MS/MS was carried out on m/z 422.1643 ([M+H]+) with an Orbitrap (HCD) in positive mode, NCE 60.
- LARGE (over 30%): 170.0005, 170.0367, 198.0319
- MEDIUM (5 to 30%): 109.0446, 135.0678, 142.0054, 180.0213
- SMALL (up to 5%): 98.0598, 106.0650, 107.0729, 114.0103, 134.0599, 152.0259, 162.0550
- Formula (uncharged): C21H25ClFN3O3
- Can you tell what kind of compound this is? Benzenoids > Phenol ethers > Aminophenyl ethers
- What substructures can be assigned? amide; tertiary amine; aniline nitrogen; benzene ring; morpholine; aryl fluoride; aryl chloride
- 2D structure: CCOc1cc(N)c(Cl)cc1C(=O)NCC1CN(Cc2ccc(F)cc2)CCO1
- Name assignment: Mosapride
